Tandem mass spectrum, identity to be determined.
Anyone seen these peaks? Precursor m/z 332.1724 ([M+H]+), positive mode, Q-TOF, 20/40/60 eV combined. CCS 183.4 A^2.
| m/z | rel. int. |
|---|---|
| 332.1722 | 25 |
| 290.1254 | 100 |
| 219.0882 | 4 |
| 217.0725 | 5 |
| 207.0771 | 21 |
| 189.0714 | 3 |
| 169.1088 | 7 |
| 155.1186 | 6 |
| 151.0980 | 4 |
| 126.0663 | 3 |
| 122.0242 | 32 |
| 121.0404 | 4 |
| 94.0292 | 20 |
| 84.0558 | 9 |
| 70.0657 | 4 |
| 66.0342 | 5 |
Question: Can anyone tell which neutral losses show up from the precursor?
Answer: C3H6 (propene) to 290.1254
Question: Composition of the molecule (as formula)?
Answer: C16H21N5O3
Question: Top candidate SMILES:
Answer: CC(C)Oc1cc(C(=O)N2CCOC(c3nncn3C)C2)ccn1
